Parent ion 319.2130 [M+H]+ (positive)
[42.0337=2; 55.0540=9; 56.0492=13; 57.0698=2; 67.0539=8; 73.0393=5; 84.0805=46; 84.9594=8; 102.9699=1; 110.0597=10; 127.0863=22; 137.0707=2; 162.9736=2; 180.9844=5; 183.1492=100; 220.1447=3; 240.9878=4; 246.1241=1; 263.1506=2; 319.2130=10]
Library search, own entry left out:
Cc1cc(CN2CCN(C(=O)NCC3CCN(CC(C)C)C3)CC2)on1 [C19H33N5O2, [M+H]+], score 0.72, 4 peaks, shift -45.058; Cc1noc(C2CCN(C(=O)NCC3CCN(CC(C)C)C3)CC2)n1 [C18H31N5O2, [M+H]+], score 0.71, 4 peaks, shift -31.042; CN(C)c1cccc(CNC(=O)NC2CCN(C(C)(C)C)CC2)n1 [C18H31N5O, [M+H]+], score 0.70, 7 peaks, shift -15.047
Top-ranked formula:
C17H26N4O2
Can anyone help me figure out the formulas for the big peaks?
183.1492 C10H19N2O+, 127.0863 C6H11N2O+, 84.0805 C5H10N+
SMILES:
CC(C)(C)NC(=O)N1CCC(COc2ccc(C3CC3)nn2)C1
Instrument:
Orbitrap ID-X
Energy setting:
merged NCE 15/20/60
